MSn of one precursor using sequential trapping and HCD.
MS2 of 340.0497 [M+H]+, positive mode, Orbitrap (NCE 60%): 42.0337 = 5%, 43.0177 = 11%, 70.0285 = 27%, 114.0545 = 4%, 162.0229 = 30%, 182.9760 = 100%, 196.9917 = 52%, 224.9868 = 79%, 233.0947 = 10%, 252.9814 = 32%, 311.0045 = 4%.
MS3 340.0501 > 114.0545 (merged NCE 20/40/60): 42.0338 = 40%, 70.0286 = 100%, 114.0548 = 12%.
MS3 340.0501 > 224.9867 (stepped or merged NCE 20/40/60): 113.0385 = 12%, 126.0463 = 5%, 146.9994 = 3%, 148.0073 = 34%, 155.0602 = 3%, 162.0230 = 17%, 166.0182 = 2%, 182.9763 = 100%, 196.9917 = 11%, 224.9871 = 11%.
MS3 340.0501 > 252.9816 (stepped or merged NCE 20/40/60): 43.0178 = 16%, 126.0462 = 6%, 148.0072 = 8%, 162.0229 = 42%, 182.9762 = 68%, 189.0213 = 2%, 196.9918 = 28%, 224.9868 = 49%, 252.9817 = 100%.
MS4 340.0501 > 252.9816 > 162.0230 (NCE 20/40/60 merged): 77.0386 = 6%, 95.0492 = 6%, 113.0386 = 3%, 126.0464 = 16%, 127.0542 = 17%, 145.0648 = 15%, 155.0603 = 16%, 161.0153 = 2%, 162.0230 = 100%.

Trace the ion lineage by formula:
C16H16Cl2NO3+ -(C11H8Cl2O)-> C5H8NO2+
C16H16Cl2NO3+ -(C5H9NO2)-> C11H7Cl2O+
C16H16Cl2NO3+ -(C4H9NO)-> C12H7Cl2O2+ -(C2ClO2)-> C10H7Cl+
Question: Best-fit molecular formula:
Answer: C16H15Cl2NO3
Question: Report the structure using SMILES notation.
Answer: Cc1oc(-c2ccc(Cl)cc2Cl)cc1C(=O)N1CCOCC1
